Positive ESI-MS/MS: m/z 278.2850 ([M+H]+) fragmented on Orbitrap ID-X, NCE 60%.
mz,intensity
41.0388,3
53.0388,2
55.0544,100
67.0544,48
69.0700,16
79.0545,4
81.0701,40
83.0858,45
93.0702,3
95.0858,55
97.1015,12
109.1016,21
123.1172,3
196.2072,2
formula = C19H35N
smiles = C1CCC(C(CC2CCCCN2)C2CCCCC2)CC1
name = Perhexiline
